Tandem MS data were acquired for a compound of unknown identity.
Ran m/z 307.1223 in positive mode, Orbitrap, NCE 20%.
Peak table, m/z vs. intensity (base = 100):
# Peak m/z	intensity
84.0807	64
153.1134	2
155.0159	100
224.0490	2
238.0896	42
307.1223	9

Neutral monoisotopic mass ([M+H]+): 307.1223 - 1.0073 = 306.1150 Da
Elemental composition C14H18N4O2S (-0.1 ppm, RDBE 8), picked from 22 formulas within 5 ppm.
Fragment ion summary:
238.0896 C12H16NO2S+, loss of C2H3N3
155.0159 C7H7O2S+, loss of C7H12N4
84.0807 C5H10N+, loss of C9H9N3O2S; tetrahydropyridinium (piperidine type)
Substructure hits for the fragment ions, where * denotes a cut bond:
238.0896 *C1CCCN(Cc2cc(C(=O)O)sc2C)C1
155.0159 *Cc1cc(C(=O)O)sc1C
84.0807 *C1CCCN(*)C1
Spectrum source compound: n1cncn1C1CCCN(Cc2cc(C(=O)O)sc2C)C1, C14H18N4O2S.
